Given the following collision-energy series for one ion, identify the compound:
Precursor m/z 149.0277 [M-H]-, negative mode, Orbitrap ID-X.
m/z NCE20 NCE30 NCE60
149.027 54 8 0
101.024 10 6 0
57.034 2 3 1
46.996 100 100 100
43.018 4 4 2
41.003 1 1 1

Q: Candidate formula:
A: C5H10O3S
Q: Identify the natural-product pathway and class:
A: Fatty acids; Fatty Acids and Conjugates
Q: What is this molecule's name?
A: 2-Hydroxy-4-(methylthio)butyric acid
Q: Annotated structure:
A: OC(CCSC)C(=O)O
